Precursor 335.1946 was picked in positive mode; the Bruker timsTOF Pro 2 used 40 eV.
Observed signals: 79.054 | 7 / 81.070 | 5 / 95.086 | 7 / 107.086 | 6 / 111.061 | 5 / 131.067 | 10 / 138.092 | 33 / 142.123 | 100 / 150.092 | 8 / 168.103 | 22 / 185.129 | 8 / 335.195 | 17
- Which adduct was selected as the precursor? [M+H]+
- Top-ranked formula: C16H25F3N2O2
- Name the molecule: N-[3-(trifluoromethyl)cyclohexyl]-8-oxa-2-azaspiro[4.5]decane-2-carboxamide
- SMILES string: O=C(NC1CCCC(C(F)(F)F)C1)N1CCC2(CCOCC2)C1
